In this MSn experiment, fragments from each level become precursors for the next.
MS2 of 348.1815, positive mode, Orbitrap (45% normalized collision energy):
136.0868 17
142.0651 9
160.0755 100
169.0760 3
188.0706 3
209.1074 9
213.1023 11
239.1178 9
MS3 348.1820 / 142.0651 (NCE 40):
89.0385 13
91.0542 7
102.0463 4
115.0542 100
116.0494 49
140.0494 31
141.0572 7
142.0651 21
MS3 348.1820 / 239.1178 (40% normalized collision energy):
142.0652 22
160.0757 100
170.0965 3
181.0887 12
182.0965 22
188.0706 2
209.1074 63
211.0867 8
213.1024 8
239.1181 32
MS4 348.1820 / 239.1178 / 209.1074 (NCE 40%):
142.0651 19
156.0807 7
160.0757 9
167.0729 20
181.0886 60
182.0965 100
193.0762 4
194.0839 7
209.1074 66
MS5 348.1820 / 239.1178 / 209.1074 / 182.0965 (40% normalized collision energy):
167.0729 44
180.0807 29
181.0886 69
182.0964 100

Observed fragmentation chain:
C20H22N5O+, minus C10H14N4O gives C10H8N+
C20H22N5O+, minus C5H7N3 gives C15H15N2O+, minus CH2O gives C14H13N2+, minus CHN gives C13H12N+
1. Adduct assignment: [M+H]+
2. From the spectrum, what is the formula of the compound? C20H21N5O
3. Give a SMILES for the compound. Cc1ccc2nc(C(=O)N3CCN(c4ccnc(C)n4)CC3)ccc2c1
